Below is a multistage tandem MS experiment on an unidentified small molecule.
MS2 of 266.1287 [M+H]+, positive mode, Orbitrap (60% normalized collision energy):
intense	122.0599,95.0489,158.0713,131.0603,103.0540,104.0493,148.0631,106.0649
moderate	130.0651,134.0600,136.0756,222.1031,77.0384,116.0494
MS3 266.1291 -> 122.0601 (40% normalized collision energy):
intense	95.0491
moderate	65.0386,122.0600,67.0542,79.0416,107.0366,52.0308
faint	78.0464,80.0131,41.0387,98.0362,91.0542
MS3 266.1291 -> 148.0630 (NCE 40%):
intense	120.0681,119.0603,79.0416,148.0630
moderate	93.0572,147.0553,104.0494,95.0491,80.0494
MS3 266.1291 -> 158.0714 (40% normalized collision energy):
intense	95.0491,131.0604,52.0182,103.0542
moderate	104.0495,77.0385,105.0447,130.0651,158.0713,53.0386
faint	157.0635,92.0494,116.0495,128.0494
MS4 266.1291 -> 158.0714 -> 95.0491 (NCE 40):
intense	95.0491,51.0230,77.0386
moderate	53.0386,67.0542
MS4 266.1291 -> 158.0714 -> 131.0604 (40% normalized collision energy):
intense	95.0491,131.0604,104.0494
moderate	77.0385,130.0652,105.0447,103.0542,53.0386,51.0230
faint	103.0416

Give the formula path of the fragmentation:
C16H16N3O+ -(C9H8N2)-> C7H8NO+
C16H16N3O+ -(C7H8O)-> C9H8N3+ -(CHN)-> C8H7N2+
FORMULA: C16H15N3O
SMILES: COc1ccc(Nc2ccn(-c3ccccc3)n2)cc1
